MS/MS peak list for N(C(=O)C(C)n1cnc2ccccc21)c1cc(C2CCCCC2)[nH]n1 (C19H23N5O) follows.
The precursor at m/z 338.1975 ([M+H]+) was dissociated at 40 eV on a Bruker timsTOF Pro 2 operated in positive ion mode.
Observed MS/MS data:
mz_array <- c(192.1503, 220.1449, 119.0608, 138.0667, 110.0716, 202.1343, 173.0711, 166.1341, 120.0592, 145.0763, 83.0857, 338.1974, 192.1134)
intensity_array <- c(100, 46, 38, 25, 24, 22, 9, 8, 8, 7, 6, 3, 2)
annotation <- c("C11H18N3+", "C12H18N3O+", "C7H7N2+", "C6H8N3O+", "C5H8N3+", "C12H16N3+", "C10H9N2O+", "C9H16N3+", NA, "C9H9N2+", "C6H11+", "C19H24N5O+", "C10H14N3O+")
CCS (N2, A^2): 190.6
